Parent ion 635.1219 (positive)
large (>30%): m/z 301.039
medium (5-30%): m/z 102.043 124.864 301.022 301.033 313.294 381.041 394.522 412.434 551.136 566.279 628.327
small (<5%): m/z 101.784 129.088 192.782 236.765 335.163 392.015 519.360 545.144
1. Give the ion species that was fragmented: [2M+H]+
2. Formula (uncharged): C15H12ClN3O3
3. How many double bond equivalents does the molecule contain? 11
4. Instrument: Bruker timsTOF Pro 2
5. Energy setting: 60 eV
6. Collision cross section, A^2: 281.7
